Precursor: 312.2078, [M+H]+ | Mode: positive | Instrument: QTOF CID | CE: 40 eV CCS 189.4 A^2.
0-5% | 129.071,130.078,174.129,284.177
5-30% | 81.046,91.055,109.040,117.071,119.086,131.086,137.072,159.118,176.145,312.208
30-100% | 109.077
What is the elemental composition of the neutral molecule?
C19H25N3O
Common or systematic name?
2-(1-ethyl-1H-pyrazol-4-yl)-1-[3-(4-ethylphenyl)pyrrolidin-1-yl]ethan-1-one
Can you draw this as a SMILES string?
CCc1ccc(C2CCN(C(=O)Cc3cnn(CC)c3)C2)cc1
